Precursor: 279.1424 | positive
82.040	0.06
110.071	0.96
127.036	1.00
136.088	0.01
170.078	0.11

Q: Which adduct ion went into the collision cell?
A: [M+H]+
Q: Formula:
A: C14H16F2N4
Q: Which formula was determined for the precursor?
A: C14H17F2N4+
Q: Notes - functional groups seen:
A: secondary amine; benzene ring; aryl fluoride
Q: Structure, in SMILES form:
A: CC(NCc1c(F)cccc1F)c1nnc2n1CCC2
Q: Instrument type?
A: Bruker timsTOF Pro 2
Q: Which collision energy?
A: 40 eV
Q: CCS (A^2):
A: 157.7
